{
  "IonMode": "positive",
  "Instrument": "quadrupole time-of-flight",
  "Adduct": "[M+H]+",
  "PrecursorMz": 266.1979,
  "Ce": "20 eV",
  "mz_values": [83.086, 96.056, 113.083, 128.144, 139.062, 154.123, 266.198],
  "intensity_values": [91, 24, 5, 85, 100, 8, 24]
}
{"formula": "C13H23N5O", "smiles": "CCN(C(=O)NCc1ncn(C)n1)C1CC(C)(C)C1"}
